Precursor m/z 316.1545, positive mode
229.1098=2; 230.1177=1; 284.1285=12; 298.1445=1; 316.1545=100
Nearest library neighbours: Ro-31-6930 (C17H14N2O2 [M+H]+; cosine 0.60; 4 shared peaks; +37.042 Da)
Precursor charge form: [M+H]+
Neutral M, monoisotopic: 315.1471
Formula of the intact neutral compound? C18H21NO4
What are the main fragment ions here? 284.1285 C17H18NO3+
Which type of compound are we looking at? Alkaloids and derivatives > Cephalotaxus alkaloids
Pathway, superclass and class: Alkaloids / Tyrosine alkaloids
Notes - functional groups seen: alcohol, methoxy, tertiary amine, benzene ring, pyrrolidine
Annotated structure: COC1=CC23CCCN2CCc2cc4c(cc2C3C1O)OCO4
Name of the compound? Cephalotaxine
Q: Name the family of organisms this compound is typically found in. Taxaceae
Instrument: Orbitrap ID-X
Which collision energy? NCE 20%
